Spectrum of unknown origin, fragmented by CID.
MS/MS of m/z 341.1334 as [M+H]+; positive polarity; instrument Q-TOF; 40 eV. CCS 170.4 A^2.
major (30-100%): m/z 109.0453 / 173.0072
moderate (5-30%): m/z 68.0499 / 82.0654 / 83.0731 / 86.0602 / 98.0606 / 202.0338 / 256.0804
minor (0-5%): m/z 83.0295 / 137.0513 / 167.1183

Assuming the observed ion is [M+H]+, M is 341.1334 - 1.0073 = 340.1261 Da.
Entry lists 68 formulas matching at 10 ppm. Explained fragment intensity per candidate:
C14H15F3N6O +0.5 ppm, 100%
C16H21FN2O3S +1.3 ppm, 100%
C17H14F2N6 +3.9 ppm, 100%
C14H18F2N6S -6.0 ppm, 100%
C17H14F2N6 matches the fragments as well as C16H21FN2O3S; still, the formula is C16H21FN2O3S (+1.3 ppm, RDBE 7).
Key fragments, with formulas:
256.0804 C12H15FNO2S+, loss of C4H7NO
202.0338 C8H9FNO2S+, loss of C8H13NO
173.0072 C7H6FO2S+, loss of C9H16N2O
109.0453 C7H6F+, loss of C9H16N2O3S; fluorobenzyl
83.0731 C5H9N+, loss of C11H13FNO3S
82.0654 C5H8N+, loss of C11H14FNO3S
68.0499 C4H6N+, loss of C12H16FNO3S
Best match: Cc1c(F)cccc1S(=O)(=O)N1CCCC(N2CCCC2=O)C1 [C16H21FN2O3S]
